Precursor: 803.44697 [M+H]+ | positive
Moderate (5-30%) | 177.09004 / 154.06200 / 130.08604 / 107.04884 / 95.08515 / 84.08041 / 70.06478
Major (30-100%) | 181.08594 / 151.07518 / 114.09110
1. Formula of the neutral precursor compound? C46H62N2O10
2. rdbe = 17
3. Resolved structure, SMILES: COc1ccc(CCC(OC(=O)C2CCCCN2C(=O)C(c2cc(OC)c(OC)c(OC)c2)C2CCCCC2)c2cccc(OCCN3CCOCC3)c2)cc1OC
4. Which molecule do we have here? SAFit2
5. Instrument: Orbitrap ID-X
6. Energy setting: NCE 60%
